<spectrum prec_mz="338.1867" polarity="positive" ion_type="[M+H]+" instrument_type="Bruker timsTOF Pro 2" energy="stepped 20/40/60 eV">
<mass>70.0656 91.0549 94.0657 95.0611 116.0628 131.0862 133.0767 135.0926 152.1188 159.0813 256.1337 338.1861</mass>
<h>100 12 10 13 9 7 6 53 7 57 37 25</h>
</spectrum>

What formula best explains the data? C20H23N3O2
Which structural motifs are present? amide, benzene ring, pyrrolidine, furan, pyrazole
SMILES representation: c1(C2CCCN2C(=O)Cc2coc3c(C)c(C)ccc23)cnn(C)c1
